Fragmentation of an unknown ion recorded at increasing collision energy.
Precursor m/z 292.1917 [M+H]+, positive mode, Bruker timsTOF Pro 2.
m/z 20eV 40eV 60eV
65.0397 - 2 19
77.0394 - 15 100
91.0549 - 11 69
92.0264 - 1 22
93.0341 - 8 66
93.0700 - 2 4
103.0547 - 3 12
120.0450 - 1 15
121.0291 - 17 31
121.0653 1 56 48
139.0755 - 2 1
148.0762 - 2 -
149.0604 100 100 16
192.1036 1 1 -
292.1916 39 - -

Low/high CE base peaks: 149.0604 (C9H9O2+) / 77.0394 (C6H5+).
{"fragments": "149.0604 C9H9O2+, 121.0653 C8H9O+, 121.0291 C7H5O2+, 120.0450 C7H6NO+, 103.0547 C8H7+, 93.0341 C6H5O+, 92.0264 C6H4O+, 91.0549 C7H7+", "formula": "C17H25NO3", "smiles": "CCOc1cccc(C(=O)N2CCOCC2CC(C)C)c1"}
